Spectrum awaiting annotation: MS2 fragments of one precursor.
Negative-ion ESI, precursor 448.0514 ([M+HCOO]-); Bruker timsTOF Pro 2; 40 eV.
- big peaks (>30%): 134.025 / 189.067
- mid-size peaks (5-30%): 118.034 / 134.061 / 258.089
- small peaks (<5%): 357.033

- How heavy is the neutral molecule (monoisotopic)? 403.0532
- Determine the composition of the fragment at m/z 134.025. C7H4NO2-
- Neutral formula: C18H18BrN3O3
- Which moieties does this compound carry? amide, tertiary amine, benzene ring, aryl bromide
- Suggested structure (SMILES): NC(=O)CN(CCn1c(=O)oc2ccccc21)Cc1ccc(Br)cc1
